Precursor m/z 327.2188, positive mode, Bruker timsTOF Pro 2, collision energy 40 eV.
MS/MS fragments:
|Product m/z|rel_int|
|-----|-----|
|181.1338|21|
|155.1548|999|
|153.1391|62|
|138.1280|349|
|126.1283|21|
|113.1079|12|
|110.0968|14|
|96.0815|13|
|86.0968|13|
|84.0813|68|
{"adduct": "[M+H]+", "formula": "C19H26N4O", "smiles": "N(CCc1cccc(C#N)c1)C(=O)N1CC2CCCN2CC1CC", "name": "N-[2-(3-cyanophenyl)ethyl]-3-ethyl-octahydropyrrolo[1,2-a]pyrazine-2-carboxamide"}
